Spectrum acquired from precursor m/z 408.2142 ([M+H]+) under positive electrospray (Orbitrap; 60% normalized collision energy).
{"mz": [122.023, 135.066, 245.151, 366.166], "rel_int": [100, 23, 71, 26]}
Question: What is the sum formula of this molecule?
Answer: C21H25N7O2
Question: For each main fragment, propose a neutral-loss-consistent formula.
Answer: 366.166 C18H20N7O2+, 245.151 C12H17N6+, 135.066 C6H7N4+, 122.023 C6H4NO2+
Question: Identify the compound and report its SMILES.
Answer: Cc1nnc2ccc(N3CC4CN(C(=O)c5ccc(OC(C)C)nc5)CC4C3)nn12
